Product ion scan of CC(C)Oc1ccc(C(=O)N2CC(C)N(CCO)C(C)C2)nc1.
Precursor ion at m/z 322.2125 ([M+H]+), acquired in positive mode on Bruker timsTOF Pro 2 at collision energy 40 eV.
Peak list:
[94.0297,58] [98.0974,20] [121.0406,13] [122.0245,100]
[165.0668,93] [179.0825,39] [219.1138,59] [223.1087,48]
CCS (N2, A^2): 184.7
